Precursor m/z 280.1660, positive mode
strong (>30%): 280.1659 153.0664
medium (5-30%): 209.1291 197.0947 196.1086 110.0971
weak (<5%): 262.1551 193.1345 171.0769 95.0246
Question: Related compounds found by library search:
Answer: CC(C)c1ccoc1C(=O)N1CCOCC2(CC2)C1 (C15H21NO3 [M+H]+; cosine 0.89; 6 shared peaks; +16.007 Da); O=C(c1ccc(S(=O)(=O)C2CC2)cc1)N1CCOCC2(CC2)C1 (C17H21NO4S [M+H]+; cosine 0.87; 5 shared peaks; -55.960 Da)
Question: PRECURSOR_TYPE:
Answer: [M+H]+
Question: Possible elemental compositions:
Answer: C14H21N3O3 (+1.5 ppm), C12H23F2N3S (+2.3 ppm), C12H26NO4P (-4.4 ppm), C12H18FN7 (-7.3 ppm), C14H21F4N (-8.2 ppm); 10 CHNOPSFCl formulas within 10 ppm
Question: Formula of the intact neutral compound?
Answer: C14H21N3O3
Question: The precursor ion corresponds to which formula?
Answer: C14H22N3O3+
Question: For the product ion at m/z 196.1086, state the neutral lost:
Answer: C5H8O
Question: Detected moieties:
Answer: amide, methoxy, morpholine, pyrazole
Question: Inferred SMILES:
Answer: COCCn1ccc(C(=O)N2CCOC(C3CC3)C2)n1
Question: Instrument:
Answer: Bruker timsTOF Pro 2
Question: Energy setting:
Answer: 20 eV
Question: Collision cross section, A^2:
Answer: 166.6
